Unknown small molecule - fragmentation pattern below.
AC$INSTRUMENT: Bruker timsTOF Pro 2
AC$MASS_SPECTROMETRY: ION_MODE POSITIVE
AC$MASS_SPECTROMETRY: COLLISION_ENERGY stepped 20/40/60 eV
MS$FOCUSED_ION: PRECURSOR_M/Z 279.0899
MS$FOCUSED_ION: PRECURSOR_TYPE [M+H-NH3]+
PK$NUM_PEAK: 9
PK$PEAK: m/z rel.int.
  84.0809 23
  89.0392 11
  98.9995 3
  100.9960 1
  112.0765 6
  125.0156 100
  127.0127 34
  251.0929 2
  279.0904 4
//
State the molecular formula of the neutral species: C14H18ClN3O2. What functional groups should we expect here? amide; urea; benzene ring; piperidine; aryl chloride. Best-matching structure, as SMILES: NC(=O)N1CCCC(C(=O)NCc2ccccc2Cl)C1.
